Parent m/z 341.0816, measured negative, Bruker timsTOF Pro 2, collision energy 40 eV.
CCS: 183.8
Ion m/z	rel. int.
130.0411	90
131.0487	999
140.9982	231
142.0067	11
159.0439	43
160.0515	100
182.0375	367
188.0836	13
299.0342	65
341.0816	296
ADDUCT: [M-H]-
FORMULA: C17H15ClN4O2
SMILES: Cc1nc2cc(C(=O)N3CC(C)Oc4ccc(Cl)cc43)cnc2[nH]1
NAME: 6-chloro-2-methyl-4-{2-methyl-3H-imidazo[4,5-b]pyridine-6-carbonyl}-3,4-dihydro-2H-1,4-benzoxazine
